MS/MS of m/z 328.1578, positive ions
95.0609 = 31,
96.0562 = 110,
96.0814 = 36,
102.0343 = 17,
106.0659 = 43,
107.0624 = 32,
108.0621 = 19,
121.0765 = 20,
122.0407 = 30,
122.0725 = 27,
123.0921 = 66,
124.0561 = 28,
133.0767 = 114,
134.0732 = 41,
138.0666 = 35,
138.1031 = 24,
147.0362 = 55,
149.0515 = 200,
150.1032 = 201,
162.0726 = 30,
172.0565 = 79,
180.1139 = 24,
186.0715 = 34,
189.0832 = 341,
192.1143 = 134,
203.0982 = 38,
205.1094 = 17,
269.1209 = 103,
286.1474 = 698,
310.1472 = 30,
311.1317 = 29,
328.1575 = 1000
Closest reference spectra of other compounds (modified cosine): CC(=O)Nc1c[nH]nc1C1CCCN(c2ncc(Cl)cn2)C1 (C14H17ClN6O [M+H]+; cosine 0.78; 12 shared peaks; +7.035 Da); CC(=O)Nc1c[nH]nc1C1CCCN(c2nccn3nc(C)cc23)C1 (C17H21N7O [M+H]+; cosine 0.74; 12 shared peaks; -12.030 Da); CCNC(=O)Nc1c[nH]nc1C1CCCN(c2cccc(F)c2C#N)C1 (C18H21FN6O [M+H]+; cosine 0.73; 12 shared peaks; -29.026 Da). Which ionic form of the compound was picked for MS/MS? [M+H]+. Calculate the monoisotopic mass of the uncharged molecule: 327.1495. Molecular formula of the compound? C17H18FN5O. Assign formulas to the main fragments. 286.1474 C15H17FN5+, 269.1209 C15H14FN4+, 192.1143 C10H14N3O+, 189.0832 C11H10FN2+, 149.0515 C8H6FN2+. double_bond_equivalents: 11. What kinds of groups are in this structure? amide, aniline nitrogen, nitrile, benzene ring, piperidine, pyrazole, aryl fluoride. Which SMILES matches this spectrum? CC(=O)Nc1c[nH]nc1C1CCCN(c2cccc(F)c2C#N)C1. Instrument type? Bruker timsTOF Pro 2. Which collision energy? stepped 20/40/60 eV. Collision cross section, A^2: 173.3.
